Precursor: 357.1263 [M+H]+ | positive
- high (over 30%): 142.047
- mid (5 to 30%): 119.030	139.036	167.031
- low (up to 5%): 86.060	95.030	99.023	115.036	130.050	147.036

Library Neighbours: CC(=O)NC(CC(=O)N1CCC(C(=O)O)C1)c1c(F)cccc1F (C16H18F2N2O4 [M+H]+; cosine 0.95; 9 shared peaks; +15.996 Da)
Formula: C16H18F2N2O5
Fragments: 167.031 C9H5F2O+, 142.047 C7H6F2N+, 139.036 C8H5F2+, 119.030 C8H4F+, 86.060 C4H8NO+
Groups: carboxylic acid; amide; benzene ring; morpholine; aryl fluoride
Smiles: CC(=O)NC(CC(=O)N1CCOCC1C(=O)O)c1c(F)cccc1F
Instrument: Bruker timsTOF Pro 2
Collision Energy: 60 eV
Ccs: 179.3
